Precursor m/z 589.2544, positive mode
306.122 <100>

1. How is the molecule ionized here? [2M+Na]+
2. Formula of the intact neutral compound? C16H17N3O2
3. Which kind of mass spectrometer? Bruker timsTOF Pro 2
4. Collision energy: 20 eV
5. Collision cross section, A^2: 247.4
